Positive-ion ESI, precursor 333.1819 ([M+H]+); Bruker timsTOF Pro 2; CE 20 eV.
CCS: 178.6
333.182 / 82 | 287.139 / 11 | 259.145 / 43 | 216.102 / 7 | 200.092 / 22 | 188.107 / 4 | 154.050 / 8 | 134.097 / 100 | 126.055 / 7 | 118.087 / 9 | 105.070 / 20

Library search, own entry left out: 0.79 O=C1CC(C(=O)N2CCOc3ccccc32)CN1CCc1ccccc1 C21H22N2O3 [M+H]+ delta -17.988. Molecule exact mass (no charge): 332.1736. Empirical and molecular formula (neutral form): C18H24N2O4. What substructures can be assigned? ester, amide, lactam, benzene ring. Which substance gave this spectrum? ethyl 2-{[5-oxo-1-(2-phenylethyl)pyrrolidin-3-yl]formamido}propanoate. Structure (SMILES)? CCOC(=O)C(C)NC(=O)C1CC(=O)N(CCc2ccccc2)C1.
